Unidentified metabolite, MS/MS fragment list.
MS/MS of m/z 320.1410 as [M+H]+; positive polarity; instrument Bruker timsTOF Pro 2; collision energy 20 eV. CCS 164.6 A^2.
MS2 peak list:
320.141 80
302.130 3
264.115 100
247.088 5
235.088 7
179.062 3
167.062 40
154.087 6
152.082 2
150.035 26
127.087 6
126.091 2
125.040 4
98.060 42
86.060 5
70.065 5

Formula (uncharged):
C16H18FN3O3
SMILES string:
CCC(=O)N1CCC(c2nc(COc3cccc(F)c3)no2)C1
What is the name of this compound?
1-(3-{3-[(3-fluorophenoxy)methyl]-1,2,4-oxadiazol-5-yl}pyrrolidin-1-yl)propan-1-one
